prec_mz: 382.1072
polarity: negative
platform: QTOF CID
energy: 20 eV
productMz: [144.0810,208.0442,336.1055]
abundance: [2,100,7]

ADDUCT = [M+HCOO]-
CANDIDATE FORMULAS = C15H19N3O4S (-1.9 ppm), C15H25ClFNS2 (-3.3 ppm), C13H18F3N3O2S (+5.4 ppm), C11H20F4NO4P (+7.1 ppm), C13H22ClFN3O2P (-9.6 ppm); 67 CHNOPSFCl formulas within 10 ppm
FORMULA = C15H19N3O4S
RDBE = 8
SMILES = Cc1c(S(=O)(=O)N2CCOCC2C(N)=O)c2ccccc2n1C
